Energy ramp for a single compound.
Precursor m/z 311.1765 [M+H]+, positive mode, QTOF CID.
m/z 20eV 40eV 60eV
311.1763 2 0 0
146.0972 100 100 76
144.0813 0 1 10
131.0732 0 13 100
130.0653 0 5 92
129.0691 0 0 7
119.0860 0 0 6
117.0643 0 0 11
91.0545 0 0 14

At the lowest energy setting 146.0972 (C10H12N+) is the base peak; at the highest, 131.0732 (C9H9N+) is.
Formula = C19H22N2O2
Smiles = C1Cc2c(C)cccc2N1CC(=O)Nc1ccccc1OCC
